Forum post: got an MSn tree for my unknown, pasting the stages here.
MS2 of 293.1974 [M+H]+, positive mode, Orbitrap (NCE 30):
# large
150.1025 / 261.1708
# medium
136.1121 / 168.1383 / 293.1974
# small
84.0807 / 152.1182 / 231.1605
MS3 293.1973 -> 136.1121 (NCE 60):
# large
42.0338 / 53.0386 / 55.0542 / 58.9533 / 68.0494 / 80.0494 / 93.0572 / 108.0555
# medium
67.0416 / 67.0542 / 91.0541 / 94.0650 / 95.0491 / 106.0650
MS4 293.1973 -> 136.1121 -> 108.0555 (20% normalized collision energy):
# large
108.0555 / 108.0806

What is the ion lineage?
C15H25N4O2+ -(C6H11N3O2)-> C9H14N+
- Molecular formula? C15H24N4O2
- Identity: 3-methoxy-1'-(1-methyl-1H-pyrazol-4-yl)-[1,3'-bipiperidin]-2'-one
- Structure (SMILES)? COC1CCCN(C2CCCN(c3cnn(C)c3)C2=O)C1
